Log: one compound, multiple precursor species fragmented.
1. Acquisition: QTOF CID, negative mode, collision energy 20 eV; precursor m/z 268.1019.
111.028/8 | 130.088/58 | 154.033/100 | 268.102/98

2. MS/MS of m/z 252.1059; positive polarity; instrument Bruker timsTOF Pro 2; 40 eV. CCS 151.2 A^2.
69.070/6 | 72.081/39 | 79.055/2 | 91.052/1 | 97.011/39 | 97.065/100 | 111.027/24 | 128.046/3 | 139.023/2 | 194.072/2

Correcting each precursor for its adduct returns 269.1092 from 268.1019 as [M-H]-; 269.1092 from 252.1059 as [M+H-H2O]+.
What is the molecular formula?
C13H19NO3S
Formula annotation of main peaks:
from the [M-H]- precursor, 154.033 C7H8NOS-, 130.088 C6H12NO2-, 111.028 C6H7S-
Q: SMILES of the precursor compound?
CCC(C)(CC(=O)O)NC(=O)CCc1ccsc1
Q: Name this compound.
3-methyl-3-[3-(thiophen-3-yl)propanamido]pentanoic acid
